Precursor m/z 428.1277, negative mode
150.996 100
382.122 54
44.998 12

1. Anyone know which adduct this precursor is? [M+HCOO]-
2. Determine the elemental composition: C20H21N3O3S
3. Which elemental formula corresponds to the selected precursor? C21H22N3O5S-
4. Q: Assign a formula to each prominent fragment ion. 382.122 C20H20N3O3S-
5. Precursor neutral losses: CH2O2 (formic acid from the adduct) to 382.122
6. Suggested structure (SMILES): O=C(NCCn1cnc2ccsc2c1=O)C1(c2ccccc2)CCOCC1
7. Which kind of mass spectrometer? Orbitrap ID-X
8. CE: NCE 15/20/60 merged
